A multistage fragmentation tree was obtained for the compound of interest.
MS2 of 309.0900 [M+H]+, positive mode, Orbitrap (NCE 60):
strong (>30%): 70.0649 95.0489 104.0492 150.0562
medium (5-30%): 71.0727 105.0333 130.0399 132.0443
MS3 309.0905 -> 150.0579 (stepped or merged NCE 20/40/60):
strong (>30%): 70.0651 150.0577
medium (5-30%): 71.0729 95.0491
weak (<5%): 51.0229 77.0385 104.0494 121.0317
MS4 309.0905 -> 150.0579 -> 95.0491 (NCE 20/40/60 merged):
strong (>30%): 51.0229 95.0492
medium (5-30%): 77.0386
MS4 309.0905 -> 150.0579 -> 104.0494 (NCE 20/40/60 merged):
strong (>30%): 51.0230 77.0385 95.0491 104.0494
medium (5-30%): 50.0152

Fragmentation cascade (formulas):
C14H17N2O4S+ -(C9H5NO2)-> C5H12NO2S+
Question: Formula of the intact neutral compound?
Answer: C14H16N2O4S
Question: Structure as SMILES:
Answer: CS(=O)(=O)C1CCN(C(=O)Cc2noc3ccccc23)C1
